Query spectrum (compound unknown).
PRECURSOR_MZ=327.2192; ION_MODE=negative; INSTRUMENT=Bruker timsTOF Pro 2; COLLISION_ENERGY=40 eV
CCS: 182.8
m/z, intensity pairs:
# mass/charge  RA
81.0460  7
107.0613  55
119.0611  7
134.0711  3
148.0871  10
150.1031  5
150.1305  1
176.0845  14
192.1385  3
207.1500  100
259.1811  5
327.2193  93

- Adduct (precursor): [M-H]-
- Determine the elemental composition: C19H28N4O
- Predicted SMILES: C(=O)(CN1CCCC1c1ccn[nH]1)NC1C2CC3CC(C2)CC1C3
